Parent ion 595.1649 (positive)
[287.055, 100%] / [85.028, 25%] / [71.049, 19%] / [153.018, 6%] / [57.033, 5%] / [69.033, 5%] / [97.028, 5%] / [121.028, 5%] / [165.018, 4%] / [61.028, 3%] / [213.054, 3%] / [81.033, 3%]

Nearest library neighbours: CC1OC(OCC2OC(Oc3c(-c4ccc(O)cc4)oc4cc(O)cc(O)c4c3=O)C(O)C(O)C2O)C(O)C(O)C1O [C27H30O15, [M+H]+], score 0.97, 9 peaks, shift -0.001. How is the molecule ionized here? [M+H]+. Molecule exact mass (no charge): 594.1585. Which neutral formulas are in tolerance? C24H33ClF6N2O2S2 (0.0 ppm), C22H30ClF3N8O2S2 (+0.4 ppm), C23H34ClF2N6O2PS2 (-0.4 ppm), C27H30O15 (-1.4 ppm), C24H25ClF2N8O6 (+3.8 ppm); 453 CHNOPSFCl formulas within 5 ppm. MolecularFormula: C27H30O15. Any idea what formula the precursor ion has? C27H31O15+. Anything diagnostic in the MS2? 153.018 = flavonoid A-ring RDA ion (1,3A+). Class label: Flavonoid glycosides. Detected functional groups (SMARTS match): phenol; alcohol; glycoside; benzene ring. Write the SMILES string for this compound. CC1OC(OC2C(Oc3c(-c4ccc(O)cc4)oc4cc(O)cc(O)c4c3=O)OC(CO)C(O)C2O)C(O)C(O)C1O. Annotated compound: kaempferol 3-neohesperidoside. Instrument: Orbitrap ID-X. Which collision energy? NCE 60.
